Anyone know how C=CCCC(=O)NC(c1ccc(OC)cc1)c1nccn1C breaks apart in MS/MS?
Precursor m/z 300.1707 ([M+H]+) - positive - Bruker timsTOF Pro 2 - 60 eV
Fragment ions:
(109.065,0.04) "C7H9O+" / (117.058,0.07) "C8H7N+" / (132.069,0.22) / (143.061,0.05) / (155.061,0.42) "C10H7N2+"
(157.077,1.00) "C10H9N2+" / (158.084,0.46) "C10H10N2+" / (169.076,0.05) "C11H9N2+" / (170.084,0.42) "C11H10N2+" / (185.072,0.38) "C11H9N2O+"
(186.079,0.23) "C11H10N2O+" / (201.103,0.03) "C12H13N2O+"
CCS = 172.5
